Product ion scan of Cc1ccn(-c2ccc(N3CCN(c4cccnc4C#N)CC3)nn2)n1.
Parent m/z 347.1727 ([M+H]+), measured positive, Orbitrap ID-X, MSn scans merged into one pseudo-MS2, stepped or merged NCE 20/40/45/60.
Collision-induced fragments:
strong (>30%): 347.1724 [C18H19N8+] 202.1087 [C10H12N5+]
medium (5-30%): 228.1245 [C12H14N5+] 146.0711 [C8H8N3+] 83.0601 [C4H7N2+]
weak (<5%): 185.0821 [C10H9N4+] 161.0820 [C8H9N4+] 158.0711 [C9H8N3+] 120.0554 [C6H6N3+] 119.0601 [C7H7N2+] 107.0602 [C6H7N2+] 92.0368 [C5H4N2+]
